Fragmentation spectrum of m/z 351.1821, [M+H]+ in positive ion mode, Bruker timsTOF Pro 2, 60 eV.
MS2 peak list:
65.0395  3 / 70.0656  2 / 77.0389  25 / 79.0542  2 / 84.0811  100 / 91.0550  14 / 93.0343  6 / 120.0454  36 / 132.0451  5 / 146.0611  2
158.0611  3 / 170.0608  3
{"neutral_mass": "350.1743", "precursor_ion": "C20H23N4O2+", "fragments": "120.0454 C7H6NO+, 84.0811 C5H10N+, 77.0389 C6H5+", "diagnostic_ions": "84.0811 = tetrahydropyridinium (piperidine type); 77.0389 = phenyl", "formula": "C20H22N4O2", "rdbe": "12", "groups": "amide, benzene ring, piperidine, alkyne", "smiles": "C#CCCC1(CCC(=O)N2CCCCC2c2nc3ccccc3o2)N=N1"}
